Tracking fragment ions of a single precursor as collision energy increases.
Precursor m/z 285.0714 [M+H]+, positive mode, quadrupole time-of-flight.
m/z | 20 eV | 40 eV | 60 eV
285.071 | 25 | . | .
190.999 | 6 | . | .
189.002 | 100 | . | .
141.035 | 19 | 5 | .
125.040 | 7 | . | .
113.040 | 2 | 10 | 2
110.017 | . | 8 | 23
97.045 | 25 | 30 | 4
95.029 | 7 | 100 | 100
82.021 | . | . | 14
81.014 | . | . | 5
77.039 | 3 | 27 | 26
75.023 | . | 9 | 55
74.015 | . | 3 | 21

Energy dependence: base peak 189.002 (C7H6FO3S+) at low CE -> 95.029 (C6H4F+) at high CE.
What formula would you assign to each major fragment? 189.002 C7H6FO3S+, 110.017 C6H3FO+, 97.045 C6H6F+, 95.029 C6H4F+, 82.021 C5H3F+, 77.039 C6H5+, 75.023 C6H3+, 74.015 C6H2+
Deduce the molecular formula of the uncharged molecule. C12H13FN2O3S
Deduced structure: COc1ccc(F)cc1S(=O)(=O)n1nc(C)cc1C
